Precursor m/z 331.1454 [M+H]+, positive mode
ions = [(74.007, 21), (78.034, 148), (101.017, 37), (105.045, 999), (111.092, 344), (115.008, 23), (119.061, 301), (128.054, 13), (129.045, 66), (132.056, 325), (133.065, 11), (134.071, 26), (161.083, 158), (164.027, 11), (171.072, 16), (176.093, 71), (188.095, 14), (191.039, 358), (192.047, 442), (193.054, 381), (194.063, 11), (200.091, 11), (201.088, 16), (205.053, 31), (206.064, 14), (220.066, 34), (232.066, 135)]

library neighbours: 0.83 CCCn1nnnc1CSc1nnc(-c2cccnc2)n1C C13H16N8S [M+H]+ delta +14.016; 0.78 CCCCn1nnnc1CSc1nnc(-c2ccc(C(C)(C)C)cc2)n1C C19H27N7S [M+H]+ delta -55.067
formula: C14H18N8S
precursor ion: C14H19N8S+
fragments: 205.053 C9H9N4S+, 193.054 C8H9N4S+, 192.047 C8H8N4S+, 191.039 C8H7N4S+, 161.083 C8H9N4+, 78.034 C5H4N+
smiles: n1cccc(-c2nnc(SCc3nnnn3CCCC)n2C)c1
instrument: Bruker timsTOF Pro 2
collision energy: 40 eV
ccs: 181.6
